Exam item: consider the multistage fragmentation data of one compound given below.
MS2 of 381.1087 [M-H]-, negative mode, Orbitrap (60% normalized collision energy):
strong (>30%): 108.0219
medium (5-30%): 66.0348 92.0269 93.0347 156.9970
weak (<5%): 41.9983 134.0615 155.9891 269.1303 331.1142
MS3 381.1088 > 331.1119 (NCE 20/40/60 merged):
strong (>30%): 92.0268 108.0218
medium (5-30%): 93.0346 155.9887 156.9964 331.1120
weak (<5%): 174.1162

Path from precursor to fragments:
C18H19F2N2O3S- -(CF2)-> C17H19N2O3S-
Formula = C18H20F2N2O3S
Smiles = CCCN1Cc2cccc(NS(=O)(=O)c3ccccc3OC(F)F)c2C1
